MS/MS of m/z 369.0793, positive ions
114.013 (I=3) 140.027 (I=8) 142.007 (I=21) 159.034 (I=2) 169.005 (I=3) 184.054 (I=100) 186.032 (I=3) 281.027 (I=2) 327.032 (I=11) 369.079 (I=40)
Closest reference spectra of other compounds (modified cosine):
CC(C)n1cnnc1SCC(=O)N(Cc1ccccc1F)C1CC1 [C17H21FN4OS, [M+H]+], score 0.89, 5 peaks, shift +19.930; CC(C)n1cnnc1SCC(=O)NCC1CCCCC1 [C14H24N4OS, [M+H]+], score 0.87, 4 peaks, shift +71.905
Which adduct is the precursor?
[M+H]+
Top-ranked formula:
C15H17ClN4O3S
Which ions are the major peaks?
327.032 C12H12ClN4O3S+; 186.032 C8H9ClNO2+; 184.054 C7H10N3OS+; 142.007 C4H4N3OS+; 140.027 C7H7ClN+
What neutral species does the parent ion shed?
C3H6 (propene) to 327.032
Give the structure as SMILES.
CC(C)n1cnnc1SCC(=O)NC(C(=O)O)c1ccc(Cl)cc1
Substance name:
2-(4-chlorophenyl)-2-(2-{[4-(propan-2-yl)-4H-1,2,4-triazol-3-yl]sulfanyl}acetamido)acetic acid
MS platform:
Bruker timsTOF Pro 2
Collision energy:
20 eV
Collision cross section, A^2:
188.6
